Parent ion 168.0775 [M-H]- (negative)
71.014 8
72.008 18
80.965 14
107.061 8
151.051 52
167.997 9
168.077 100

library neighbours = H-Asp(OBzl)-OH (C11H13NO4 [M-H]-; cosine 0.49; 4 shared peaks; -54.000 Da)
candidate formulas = C7H11N3O2 (-2.1 ppm)
formula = C7H11N3O2
fragments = 151.051 C7H7N2O2-, 107.061 C6H7N2-, 72.008 C2H2NO2-, 71.014 C3H3O2-
instrument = Orbitrap ID-X, MSn scans merged into one pseudo-MS2
collision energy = stepped or merged NCE 20/30/40/60
